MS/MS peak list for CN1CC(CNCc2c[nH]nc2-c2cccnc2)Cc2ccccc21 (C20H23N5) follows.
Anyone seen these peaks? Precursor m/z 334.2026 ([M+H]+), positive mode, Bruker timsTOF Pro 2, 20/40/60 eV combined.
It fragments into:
Mass | abundance | Annotation
:-: | :-: | :-:
77.038 | 0.070 | C6H5+
103.054 | 0.103 | C8H7+
130.066 | 0.313 | C9H8N+
132.081 | 0.131 | C9H10N+
144.081 | 0.117 | C10H10N+
145.088 | 0.122 | C10H11N+
158.072 | 0.579 | C9H8N3+
160.113 | 0.739 | C11H14N+
177.139 | 1.000 | C11H17N2+
334.202 | 0.263 | C20H24N5+
